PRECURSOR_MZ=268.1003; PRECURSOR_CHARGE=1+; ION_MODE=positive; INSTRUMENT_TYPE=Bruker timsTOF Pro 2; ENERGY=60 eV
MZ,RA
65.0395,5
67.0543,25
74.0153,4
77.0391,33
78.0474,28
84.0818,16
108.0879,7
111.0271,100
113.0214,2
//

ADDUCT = [M+H]+
NEUTRAL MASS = 267.0929
FRAGMENTS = 111.0271 C6H7S+; 84.0818 C5H10N+; 67.0543 C5H7+; 65.0395 C5H5+
FORMULA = C13H17NO3S
SMILES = Cc1ccc(CC(=O)N(C2CC2)C(C)C(=O)O)s1
NAME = 2-[N-cyclopropyl-2-(5-methylthiophen-2-yl)acetamido]propanoic acid
